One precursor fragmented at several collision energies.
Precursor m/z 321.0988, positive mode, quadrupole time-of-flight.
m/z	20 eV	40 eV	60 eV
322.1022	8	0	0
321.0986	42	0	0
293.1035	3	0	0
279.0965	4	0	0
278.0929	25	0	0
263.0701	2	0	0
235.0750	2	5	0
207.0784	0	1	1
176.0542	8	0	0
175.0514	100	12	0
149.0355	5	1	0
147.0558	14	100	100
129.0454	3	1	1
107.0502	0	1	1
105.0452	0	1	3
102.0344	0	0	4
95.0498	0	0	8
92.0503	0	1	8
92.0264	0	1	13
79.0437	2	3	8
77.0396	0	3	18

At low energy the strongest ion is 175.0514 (C9H7N2O2+), but at high energy 147.0558 (C8H7N2O+) outgrows it.
{"adduct": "[M+H]+", "fragments": "175.0514 C9H7N2O2+, 147.0558 C8H7N2O+, 92.0264 C4H2N3+, 77.0396 C6H5+", "formula": "C17H12N4O3", "smiles": "COc1ccc(-c2noc(-c3cc(-c4ccncc4)on3)n2)cc1"}
